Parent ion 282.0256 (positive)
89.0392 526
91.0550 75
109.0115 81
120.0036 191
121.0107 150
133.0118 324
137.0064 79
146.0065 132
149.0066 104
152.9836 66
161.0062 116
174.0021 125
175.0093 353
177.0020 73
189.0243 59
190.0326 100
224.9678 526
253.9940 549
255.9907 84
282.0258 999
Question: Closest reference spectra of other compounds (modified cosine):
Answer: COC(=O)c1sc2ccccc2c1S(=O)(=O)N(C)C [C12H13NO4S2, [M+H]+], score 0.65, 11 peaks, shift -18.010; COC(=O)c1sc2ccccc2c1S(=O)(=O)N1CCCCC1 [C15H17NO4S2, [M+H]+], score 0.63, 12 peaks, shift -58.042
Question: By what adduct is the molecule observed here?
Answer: [M+H-CH3OH]+
Question: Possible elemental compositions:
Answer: C13H15NO4S2 (+0.9 ppm), C12H13FN3O2PS (-1.5 ppm), C9H11F3N3O4P (+2.0 ppm), C19H5F2N3 (-2.0 ppm), C6H15F3N3O4PS (-8.8 ppm); 66 CHNOPSFCl formulas within 10 ppm
Question: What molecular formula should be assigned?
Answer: C13H15NO4S2
Question: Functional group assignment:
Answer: ester; methoxy; sulfonamide; benzene ring; thiophene
Question: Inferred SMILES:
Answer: CCN(C)S(=O)(=O)c1c(C(=O)OC)sc2ccccc12
Question: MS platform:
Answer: Bruker timsTOF Pro 2
Question: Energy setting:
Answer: stepped 20/40/60 eV
Question: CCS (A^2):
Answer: 152.9
